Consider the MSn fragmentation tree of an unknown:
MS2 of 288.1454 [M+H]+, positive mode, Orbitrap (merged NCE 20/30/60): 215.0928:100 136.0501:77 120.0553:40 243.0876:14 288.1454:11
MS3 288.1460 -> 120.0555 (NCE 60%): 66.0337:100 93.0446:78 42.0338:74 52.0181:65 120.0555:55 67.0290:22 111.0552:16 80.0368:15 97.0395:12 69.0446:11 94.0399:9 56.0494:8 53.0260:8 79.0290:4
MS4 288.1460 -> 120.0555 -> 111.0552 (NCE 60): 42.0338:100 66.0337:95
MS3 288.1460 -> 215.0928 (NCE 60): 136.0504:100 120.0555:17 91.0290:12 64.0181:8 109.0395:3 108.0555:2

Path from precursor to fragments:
C14H18N5O2+ -(C8H12N2O2)-> C6H6N3+
C14H18N5O2+ -(C3H7NO)-> C11H11N4O+
What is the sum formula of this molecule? C14H17N5O2
Candidate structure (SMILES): CN(C)C(=O)C1CCCN1C(=O)c1nccn2ccnc12
